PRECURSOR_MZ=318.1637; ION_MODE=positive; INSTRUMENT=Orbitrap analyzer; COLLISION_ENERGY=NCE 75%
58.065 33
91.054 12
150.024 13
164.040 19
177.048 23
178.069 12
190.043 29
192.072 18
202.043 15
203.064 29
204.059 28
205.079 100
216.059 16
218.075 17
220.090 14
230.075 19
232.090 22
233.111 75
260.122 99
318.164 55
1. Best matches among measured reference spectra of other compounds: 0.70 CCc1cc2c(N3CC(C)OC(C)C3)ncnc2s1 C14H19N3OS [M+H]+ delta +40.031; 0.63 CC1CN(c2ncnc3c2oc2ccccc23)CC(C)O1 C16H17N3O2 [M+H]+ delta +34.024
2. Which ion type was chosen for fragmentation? [M+H]+
3. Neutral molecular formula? C17H23N3OS
4. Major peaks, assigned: 260.122 C14H18N3S+; 205.079 C11H13N2S+; 58.065 C3H8N+
5. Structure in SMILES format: CC1CN(c2ncnc3sc4c(c23)CCCCC4)CC(C)O1
6. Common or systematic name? 4-(2,6-dimethylmorpholin-4-yl)-6,7,8,9-tetrahydro-5H-cyclohepta[4,5]thieno[2,3-d]pyrimidine
